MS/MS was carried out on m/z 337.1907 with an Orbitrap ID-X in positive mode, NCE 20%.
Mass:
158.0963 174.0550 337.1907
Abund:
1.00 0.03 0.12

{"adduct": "[M+H]+", "candidate_formulas": "C13H25F5N2O2 (-0.6 ppm), C21H24N2O2 (-1.1 ppm), C13H26ClFN6O (-1.9 ppm), C14H24N8S (-3.1 ppm); 16 CHNOPSFCl formulas within 5 ppm", "formula": "C21H24N2O2", "fragments": "174.0550 C10H8NO2+, 158.0963 C11H12N+", "smiles": "CCOc1ccc(CC(=O)NCc2ccc3c(c2)cc(C)n3C)cc1"}
